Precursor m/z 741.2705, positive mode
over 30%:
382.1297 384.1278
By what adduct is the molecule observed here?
[2M+Na]+
Determine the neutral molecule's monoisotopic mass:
359.1401
Chemical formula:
C19H22ClN3O2
Which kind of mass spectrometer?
Bruker timsTOF Pro 2
Energy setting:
20 eV
Collision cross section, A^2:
278.0
